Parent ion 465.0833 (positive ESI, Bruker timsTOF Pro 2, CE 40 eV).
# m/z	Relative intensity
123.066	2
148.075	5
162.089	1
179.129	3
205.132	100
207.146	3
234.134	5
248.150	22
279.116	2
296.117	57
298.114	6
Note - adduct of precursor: [M+Na]+. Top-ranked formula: C19H27BrN2O3S. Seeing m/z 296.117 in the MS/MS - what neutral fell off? C7H6Br. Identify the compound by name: N-[(1-{2-[(4-bromophenyl)methanesulfinyl]acetyl}piperidin-3-yl)methyl]-2-methylpropanamide. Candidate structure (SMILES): CC(C)C(=O)NCC1CCCN(C(=O)CS(=O)Cc2ccc(Br)cc2)C1.
